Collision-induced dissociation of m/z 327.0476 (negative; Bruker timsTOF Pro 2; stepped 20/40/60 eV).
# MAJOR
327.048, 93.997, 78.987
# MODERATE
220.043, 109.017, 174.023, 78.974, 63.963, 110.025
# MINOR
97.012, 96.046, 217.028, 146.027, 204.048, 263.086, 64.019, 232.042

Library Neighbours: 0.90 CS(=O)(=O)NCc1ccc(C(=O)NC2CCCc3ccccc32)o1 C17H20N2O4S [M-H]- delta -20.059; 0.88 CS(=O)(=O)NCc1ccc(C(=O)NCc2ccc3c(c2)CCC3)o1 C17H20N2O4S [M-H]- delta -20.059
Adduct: [M-H]-
Formula: C13H16N2O4S2
Fragments: 220.043 C11H10NO2S-, 174.023 C6H8NO3S-, 93.997 CH4NO2S-, 78.987 CH3O2S-, 78.974 HNO2S-
Smiles: Cc1ccc(CNC(=O)c2ccc(CNS(C)(=O)=O)o2)s1
